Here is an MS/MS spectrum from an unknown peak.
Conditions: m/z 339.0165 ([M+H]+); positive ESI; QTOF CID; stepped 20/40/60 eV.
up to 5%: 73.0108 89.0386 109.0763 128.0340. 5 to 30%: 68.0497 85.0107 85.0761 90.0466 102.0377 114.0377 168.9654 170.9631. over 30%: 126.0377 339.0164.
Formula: C14H15BrN2OS
Rdbe: 8
Groups: amide, benzene ring, thiazole, aryl bromide
Smiles: Cc1nc(C)c(CNC(=O)Cc2ccccc2Br)s1
